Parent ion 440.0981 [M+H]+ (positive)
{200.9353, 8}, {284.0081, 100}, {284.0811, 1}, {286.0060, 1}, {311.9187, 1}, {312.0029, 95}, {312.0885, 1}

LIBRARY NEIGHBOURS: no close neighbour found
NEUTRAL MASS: 439.0907
FORMULA: C19H23BrFN3O3
FRAGMENTS: 312.0029 C13H12BrFNO2+, 284.0081 C12H12BrFNO+, 200.9353 C7H3BrFO+
GROUPS: amide; lactam; benzene ring; piperidine; aryl fluoride; aryl bromide
SMILES: CC1CCNC(=O)C1NC(=O)C1CCCCN1C(=O)c1ccc(Br)c(F)c1
INSTRUMENT: Orbitrap ID-X
COLLISION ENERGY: NCE 20
